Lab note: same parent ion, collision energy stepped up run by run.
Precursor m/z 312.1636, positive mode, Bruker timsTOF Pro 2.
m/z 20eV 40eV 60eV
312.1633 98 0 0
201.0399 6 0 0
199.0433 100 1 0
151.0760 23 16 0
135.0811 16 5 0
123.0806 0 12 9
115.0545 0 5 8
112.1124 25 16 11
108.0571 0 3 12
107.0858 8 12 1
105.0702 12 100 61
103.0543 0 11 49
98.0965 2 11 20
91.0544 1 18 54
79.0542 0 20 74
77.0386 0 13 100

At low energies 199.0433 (C9H11O3S+) dominates the spectrum; 77.0386 (C6H5+) does so at high energies.
ADDUCT	[M+H]+
FRAGMENTS	199.0433 C9H11O3S+, 135.0811 C9H11O+, 123.0806 C8H11O+, 112.1124 C7H14N+, 107.0858 C8H11+, 105.0702 C8H9+, 103.0543 C8H7+, 98.0965 C6H12N+
FORMULA	C16H25NO3S
SMILES	COc1cc(C)cc(C)c1S(=O)(=O)N1CC(C)CC(C)C1
NAME	1-(2-methoxy-4,6-dimethylbenzenesulfonyl)-3,5-dimethylpiperidine
